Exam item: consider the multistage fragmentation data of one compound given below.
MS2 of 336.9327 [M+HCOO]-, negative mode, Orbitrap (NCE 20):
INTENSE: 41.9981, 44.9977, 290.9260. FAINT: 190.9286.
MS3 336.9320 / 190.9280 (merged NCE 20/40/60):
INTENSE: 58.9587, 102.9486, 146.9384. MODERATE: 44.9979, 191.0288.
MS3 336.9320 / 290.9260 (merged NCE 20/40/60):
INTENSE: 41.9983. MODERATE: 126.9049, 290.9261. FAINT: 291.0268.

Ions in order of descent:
C8H6IN2O5-, minus CH2O2 gives C7H4IN2O3-
Predicted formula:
C7H5IN2O3
Known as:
4-Iodo-3-nitrobenzamide
Identify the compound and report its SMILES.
NC(=O)c1ccc(I)c([N+](=O)[O-])c1
